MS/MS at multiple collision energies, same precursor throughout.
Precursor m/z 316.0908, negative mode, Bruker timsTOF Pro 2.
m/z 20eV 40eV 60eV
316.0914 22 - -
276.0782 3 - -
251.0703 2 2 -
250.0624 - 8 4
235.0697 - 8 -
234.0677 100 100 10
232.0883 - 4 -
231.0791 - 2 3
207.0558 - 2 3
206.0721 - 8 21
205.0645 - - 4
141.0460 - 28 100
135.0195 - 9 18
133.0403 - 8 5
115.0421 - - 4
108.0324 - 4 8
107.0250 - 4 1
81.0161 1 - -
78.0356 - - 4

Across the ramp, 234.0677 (C14H8N3O-) is the base peak at the low end and 141.0460 (C9H5N2-) at the high end.
Question: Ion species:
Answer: [M-H]-
Question: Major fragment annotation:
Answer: 234.0677 C14H8N3O-, 206.0721 C13H8N3-, 141.0460 C9H5N2-, 135.0195 C6H3N2O2-
Question: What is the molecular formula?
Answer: C16H13F2N3O2
Question: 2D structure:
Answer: c1cc2cccc(C(=O)Nc3cccnc3OCC(F)F)c2[nH]1
